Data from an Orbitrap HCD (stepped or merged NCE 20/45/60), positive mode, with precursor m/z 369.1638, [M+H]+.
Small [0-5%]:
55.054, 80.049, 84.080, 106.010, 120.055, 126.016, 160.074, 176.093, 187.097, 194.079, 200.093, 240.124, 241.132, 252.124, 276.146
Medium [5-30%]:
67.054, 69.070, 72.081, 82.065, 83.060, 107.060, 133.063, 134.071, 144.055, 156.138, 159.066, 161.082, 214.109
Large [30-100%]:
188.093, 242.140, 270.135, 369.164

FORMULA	C16H19F3N6O
GROUPS	amide, piperidine, pyrazole, trifluoromethyl
SMILES	Cn1nccc1-c1ccc(N2CCC(C(=O)NCC(F)(F)F)CC2)nn1
